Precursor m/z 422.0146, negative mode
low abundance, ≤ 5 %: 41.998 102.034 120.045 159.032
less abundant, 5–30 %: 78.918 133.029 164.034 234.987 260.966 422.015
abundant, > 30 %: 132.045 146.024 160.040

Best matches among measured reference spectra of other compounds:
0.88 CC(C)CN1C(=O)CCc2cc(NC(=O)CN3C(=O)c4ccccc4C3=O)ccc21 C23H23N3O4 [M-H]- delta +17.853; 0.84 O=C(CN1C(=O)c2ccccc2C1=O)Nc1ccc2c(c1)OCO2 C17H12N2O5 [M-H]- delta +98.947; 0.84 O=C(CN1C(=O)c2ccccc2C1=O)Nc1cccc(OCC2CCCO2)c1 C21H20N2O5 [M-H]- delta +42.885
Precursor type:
[M-H]-
Neutral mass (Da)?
423.0219
Neutral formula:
C20H14BrN3O3
Diagnostic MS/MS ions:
78.918 = bromide; 41.998 = cyanate
Detected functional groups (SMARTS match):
amide; imide; benzene ring; pyridine; aryl bromide
Elucidated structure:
Cc1cc(NC(=O)CN2C(=O)c3ccccc3C2=O)c2cc(Br)ccc2n1
Instrument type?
Orbitrap ID-X
CE:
NCE 45
